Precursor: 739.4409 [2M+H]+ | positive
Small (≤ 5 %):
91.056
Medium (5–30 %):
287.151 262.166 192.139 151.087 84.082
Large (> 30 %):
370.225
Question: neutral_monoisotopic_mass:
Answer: 369.2165
Question: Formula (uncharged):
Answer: C20H27N5O2
Question: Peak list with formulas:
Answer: 370.225 C20H28N5O2+; 287.151 C15H19N4O2+; 262.166 C13H20N5O+; 192.139 C12H18NO+; 84.082 C5H10N+
Question: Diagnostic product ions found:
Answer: 91.056 = benzyl/tropylium, 84.082 = tetrahydropyridinium (piperidine type)
Question: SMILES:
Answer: O=C(c1cn(C2CCNCC2)nn1)N1CCC(OCc2ccccc2)CC1
Question: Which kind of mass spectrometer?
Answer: Bruker timsTOF Pro 2
Question: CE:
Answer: 40 eV
Question: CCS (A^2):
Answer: 290.1
